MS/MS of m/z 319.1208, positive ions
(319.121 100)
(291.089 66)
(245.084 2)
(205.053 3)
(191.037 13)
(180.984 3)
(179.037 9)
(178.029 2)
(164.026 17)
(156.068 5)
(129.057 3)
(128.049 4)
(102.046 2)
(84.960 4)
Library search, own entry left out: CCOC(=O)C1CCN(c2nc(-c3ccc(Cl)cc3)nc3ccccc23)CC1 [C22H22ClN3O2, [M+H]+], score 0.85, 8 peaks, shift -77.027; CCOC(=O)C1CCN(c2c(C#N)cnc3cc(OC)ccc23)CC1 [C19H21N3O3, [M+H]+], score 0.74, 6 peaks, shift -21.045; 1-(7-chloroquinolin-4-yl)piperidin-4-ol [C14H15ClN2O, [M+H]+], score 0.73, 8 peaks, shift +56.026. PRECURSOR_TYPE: [M+H]+. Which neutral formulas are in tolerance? C17H19ClN2O2 (+0.1 ppm), C12H24F2O3S2 (+0.1 ppm), C11H23FO7S (-4.2 ppm), C10H16ClFN8O (+4.9 ppm); 28 CHNOPSFCl formulas within 5 ppm. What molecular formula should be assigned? C17H19ClN2O2. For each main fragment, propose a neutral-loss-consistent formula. 291.089 C15H16ClN2O2+, 191.037 C10H8ClN2+, 164.026 C9H7ClN+. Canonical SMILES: CCOC(=O)C1CCN(c2ccnc3cc(Cl)ccc23)CC1. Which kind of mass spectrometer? Orbitrap ID-X, MSn scans merged into one pseudo-MS2. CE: merged NCE 20/40/60.
